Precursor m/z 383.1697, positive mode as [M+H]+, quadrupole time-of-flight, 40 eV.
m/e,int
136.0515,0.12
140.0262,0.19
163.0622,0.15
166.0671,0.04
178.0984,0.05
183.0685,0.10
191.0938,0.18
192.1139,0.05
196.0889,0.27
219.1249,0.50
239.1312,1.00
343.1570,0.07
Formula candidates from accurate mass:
C21H23FN4S (-0.8 ppm), C22H29Cl2F (-1.6 ppm), C18H21F3N4O2 (+2.0 ppm), C14H26N2O10 (+9.6 ppm), C16H30O8S (-9.7 ppm); 96 CHNOPSFCl formulas within 10 ppm
Which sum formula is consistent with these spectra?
C18H21F3N4O2
Main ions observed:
343.1570 C18H20FN4O2+
Structure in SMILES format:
CC(C)Cn1cc(NC(=O)N2CCOc3cc(F)ccc3C2)c(C(F)F)n1
